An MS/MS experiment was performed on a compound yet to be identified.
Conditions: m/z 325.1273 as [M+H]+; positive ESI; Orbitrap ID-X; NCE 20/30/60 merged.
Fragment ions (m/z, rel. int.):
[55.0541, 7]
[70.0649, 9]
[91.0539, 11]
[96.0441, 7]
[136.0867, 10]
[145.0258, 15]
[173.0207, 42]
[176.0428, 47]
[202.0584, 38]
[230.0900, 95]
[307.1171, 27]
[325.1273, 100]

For [M+H]+ the neutral molecule weighs 325.1273 - 1.0073 = 324.1200.
Within 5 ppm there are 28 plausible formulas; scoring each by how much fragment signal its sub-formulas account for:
C10H21N4O6P +0.5 ppm, 100%
C15H15F3N4O +0.7 ppm, 100%
C13H12N10O +1.4 ppm, 100%
C9H17FN6O6 +2.0 ppm, 100%
C10H13FN10O2 -2.1 ppm, 100%
Candidates C15H15F3N4O and C13H12N10O explain the spectrum equally; C15H15F3N4O is correct (+0.7 ppm, RDBE 9).
Breaking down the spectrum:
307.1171 C15H14F3N4+, loss of water (H2O)
230.0900 C10H11F3N3+, loss of C5H5NO
202.0584 C8H7F3N3+, loss of C7H9NO
176.0428 C6H5F3N3+, loss of C9H11NO
136.0867 C7H10N3+, loss of C8H6F3NO
Observed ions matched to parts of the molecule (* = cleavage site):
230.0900 *CC1CCN(c2nccc(C(F)(F)F)n2)C1
202.0584 *CCN(C*)c1nccc(C(F)(F)F)n1
The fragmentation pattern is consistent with C1CN(c2nccc(C(F)(F)F)n2)CC1COc1ccccn1, formula C15H15F3N4O.
